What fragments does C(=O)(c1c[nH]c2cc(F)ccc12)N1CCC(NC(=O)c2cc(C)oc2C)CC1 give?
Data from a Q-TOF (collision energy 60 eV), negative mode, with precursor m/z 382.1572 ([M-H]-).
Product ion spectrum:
93.0345 (23) C6H5O-
95.0502 (100) C6H7O-
113.0272 (4) C8H3N-
122.0247 (34) C6H4NO2-
133.0330 (26) C8H4FN-
134.0407 (20) C8H5FN-
137.0480 (8) C7H7NO2-
138.0559 (5) C7H8NO2-
159.0361 (3) C9H4FN2-
160.0200 (3) C9H3FNO-
161.0283 (6) C9H4FNO-
189.0470 (17) C10H6FN2O-
206.1061 (89) C11H14N2O2-
221.1299 (7) C12H17N2O2-
243.0944 (5) C14H12FN2O-
260.1194 (30)
CCS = 208.3
